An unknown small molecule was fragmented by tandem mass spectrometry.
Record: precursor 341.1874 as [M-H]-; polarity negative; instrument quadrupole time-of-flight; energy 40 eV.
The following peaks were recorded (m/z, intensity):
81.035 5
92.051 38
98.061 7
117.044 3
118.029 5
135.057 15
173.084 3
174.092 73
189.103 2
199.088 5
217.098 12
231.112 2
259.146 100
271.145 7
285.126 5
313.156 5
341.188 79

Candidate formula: C20H26N2O3. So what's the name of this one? N-(2-cyclopropyl-3-methyloxolan-3-yl)-3-(2-methylcyclopropaneamido)benzamide. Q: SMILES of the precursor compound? CC1CC1C(=O)Nc1cccc(C(=O)NC2(C)CCOC2C2CC2)c1.
